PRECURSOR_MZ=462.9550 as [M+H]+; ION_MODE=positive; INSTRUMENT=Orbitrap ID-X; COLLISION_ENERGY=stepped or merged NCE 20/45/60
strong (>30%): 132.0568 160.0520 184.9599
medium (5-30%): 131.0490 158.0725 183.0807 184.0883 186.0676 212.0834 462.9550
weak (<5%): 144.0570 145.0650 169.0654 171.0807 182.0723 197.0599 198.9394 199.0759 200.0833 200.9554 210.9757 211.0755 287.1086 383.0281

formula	C20H16Br2O3
fragments	212.0834 C14H12O2+; 186.0676 C12H10O2+; 184.0883 C13H12O+; 183.0807 C13H11O+; 160.0520 C10H8O2+; 158.0725 C11H10O+; 132.0568 C9H8O+; 131.0490 C9H7O+
rdbe	12
smiles	c1c(C=C2CCCC(=Cc3ccc(O)c(Br)c3)C2=O)ccc(O)c1Br
name	Histone Acetyltransferase Inhibitor II
